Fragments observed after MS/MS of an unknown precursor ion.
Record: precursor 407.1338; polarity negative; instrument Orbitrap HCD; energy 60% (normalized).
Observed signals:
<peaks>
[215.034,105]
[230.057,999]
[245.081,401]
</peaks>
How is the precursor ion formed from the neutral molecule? [M-H]-
Which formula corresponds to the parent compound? C20H24O9
npclassifier: Polyketides > Naphthalenes
Deduced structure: COc1cc(OC2OC(CO)C(O)C(O)C2O)c2c(O)c(C(C)=O)c(C)cc2c1
State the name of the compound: Torachrysone 8-O-Glucoside
Organism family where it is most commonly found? Polygonaceae
